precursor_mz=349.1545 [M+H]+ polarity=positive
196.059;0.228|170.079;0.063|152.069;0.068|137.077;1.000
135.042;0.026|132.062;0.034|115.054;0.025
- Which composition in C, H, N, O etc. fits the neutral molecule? C16H20F4N2O2
- What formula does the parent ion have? C16H21F4N2O2+
- Report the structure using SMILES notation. Cc1cc(CNC(=O)N2CCC(O)(C(F)(F)F)CC2)cc(C)c1F
- Which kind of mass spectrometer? Bruker timsTOF Pro 2
- Which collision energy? 40 eV
- CCS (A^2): 179.6
